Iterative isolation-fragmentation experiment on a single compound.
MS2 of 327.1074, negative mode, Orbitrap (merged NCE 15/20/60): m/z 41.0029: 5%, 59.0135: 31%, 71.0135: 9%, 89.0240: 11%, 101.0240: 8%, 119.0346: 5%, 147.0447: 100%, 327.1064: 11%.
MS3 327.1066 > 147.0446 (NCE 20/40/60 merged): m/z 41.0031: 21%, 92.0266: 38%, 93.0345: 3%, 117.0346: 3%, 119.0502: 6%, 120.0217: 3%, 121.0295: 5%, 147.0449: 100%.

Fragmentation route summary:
C15H19O8- -(C6H12O6)-> C9H7O2-
What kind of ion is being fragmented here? [M-H]-. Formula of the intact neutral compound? C15H20O8. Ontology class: Lipids and lipid-like molecules > Fatty Acyls > Fatty acyl glycosides. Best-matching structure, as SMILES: O=C(CCOC1OC(CO)C(O)C(O)C1O)c1ccc(O)cc1. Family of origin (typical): Pinaceae.
